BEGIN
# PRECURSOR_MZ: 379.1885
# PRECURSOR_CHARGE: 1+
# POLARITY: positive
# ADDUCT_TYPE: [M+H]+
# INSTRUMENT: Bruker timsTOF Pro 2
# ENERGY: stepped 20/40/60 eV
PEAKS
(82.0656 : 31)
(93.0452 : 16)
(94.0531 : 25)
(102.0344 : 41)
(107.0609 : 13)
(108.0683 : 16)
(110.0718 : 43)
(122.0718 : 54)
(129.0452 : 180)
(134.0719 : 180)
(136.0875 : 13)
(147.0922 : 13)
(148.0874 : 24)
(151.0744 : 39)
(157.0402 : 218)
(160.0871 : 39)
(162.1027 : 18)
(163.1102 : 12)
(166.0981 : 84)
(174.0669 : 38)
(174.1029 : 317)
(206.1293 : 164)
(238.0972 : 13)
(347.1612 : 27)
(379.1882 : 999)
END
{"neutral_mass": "378.1804", "precursor_ion": "C20H23N6O2+", "fragments": "206.1293 C11H16N3O+, 174.1029 C10H12N3+, 157.0402 C9H5N2O+, 134.0719 C7H8N3+, 129.0452 C8H5N2+", "formula": "C20H22N6O2", "groups": "amide; methoxy; pyridine; pyrrolidine; pyrimidine", "smiles": "COC1CC(CNC(=O)c2cnc3cnccc3c2)N(c2cc(C)ncn2)C1"}
